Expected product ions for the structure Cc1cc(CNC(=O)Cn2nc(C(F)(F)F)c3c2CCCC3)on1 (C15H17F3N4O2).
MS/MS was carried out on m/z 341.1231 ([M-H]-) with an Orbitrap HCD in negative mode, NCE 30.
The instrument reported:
strong: 189.0638 [C8H8F3N2-]; 96.0086; 41.9981 [CNO-]
medium: 341.1207 [C15H16F3N4O2-]; 300.0960 [C13H13F3N3O2-]; 229.0586; 201.0639 [C9H8F3N2-]; 183.0732 [C9H9F2N2-]; 163.0670 [C9H8FN2-]; 143.0610 [C9H7N2-]; 137.0351 [C6H5N2O2-]; 70.0293 [C3H4NO-]; 68.9952 [CF3-]
weak: 258.0853; 97.0165
